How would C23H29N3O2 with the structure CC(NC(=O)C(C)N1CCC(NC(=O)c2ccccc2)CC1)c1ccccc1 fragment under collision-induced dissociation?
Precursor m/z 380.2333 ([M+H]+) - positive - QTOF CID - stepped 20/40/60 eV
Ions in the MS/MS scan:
- Big peaks (30-100%): 105.034 [C7H5O+]; 231.150 [C14H19N2O+]; 380.234 [C23H30N3O2+]
- Mid-size peaks (5-30%): 77.039 [C6H5+]; 105.071 [C8H9+]; 110.097 [C7H12N+]; 174.092 [C11H12NO+]; 188.108 [C12H14NO+]
- Small peaks (0-5%): 276.172 [C15H22N3O2+]
Collision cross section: 200.9
